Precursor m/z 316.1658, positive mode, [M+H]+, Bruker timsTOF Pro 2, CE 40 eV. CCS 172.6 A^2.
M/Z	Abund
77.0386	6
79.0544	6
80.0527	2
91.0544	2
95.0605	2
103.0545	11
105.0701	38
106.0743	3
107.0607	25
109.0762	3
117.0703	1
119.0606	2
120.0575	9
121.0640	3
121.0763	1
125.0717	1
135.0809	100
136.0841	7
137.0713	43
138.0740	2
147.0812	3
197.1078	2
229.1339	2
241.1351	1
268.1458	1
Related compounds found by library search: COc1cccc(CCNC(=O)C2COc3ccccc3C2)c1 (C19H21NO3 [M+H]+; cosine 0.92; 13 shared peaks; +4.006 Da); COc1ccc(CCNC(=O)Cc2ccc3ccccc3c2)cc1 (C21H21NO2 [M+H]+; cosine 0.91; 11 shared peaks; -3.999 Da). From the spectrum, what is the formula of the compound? C17H21N3O3. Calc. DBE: 9. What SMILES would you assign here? COc1ccc(CCNC(=O)Cn2cc3c(n2)CCOC3)cc1. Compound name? N-[2-(4-methoxyphenyl)ethyl]-2-{2H,4H,6H,7H-pyrano[4,3-c]pyrazol-2-yl}acetamide.
